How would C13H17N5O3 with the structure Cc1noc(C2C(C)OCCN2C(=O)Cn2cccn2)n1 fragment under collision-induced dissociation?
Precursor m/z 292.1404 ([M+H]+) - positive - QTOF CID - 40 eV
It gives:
LARGE, >30%:
81.0457 112.0763
MEDIUM, 5-30%:
95.0611 98.0610 99.0685 100.0762 140.0709 208.1087
SMALL, <5%:
82.0661 84.0450 109.0405 139.0512
